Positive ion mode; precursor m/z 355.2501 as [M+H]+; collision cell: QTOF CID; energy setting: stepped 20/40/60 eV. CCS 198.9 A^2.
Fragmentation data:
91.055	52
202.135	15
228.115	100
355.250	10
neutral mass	354.2420
candidate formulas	C21H30N4O (+2.4 ppm), C11H31FN10S (-2.7 ppm), C15H32F2N4O3 (-4.0 ppm); 21 CHNOPSFCl formulas within 10 ppm
formula	C21H30N4O
precursor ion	C21H31N4O+
fragments	228.115 C13H14N3O+; 202.135 C12H16N3+; 91.055 C7H7+
rdbe	9
smiles	CCC1CCC(NC(=O)NCCc2nccn2Cc2ccccc2)CC1
